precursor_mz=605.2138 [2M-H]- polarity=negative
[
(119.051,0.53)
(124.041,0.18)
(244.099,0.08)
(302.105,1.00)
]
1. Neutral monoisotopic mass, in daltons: 303.1107
2. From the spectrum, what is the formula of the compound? C16H17NO5
3. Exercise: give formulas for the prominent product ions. 302.105 C16H16NO5-, 244.099 C14H14NO3-, 124.041 C6H6NO2-, 119.051 C8H7O-
4. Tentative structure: Cc1cc(C(=O)NC(C)c2ccc(OCC(=O)O)cc2)co1
5. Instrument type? Bruker timsTOF Pro 2
6. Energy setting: 20/40/60 eV combined
7. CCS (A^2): 234.2
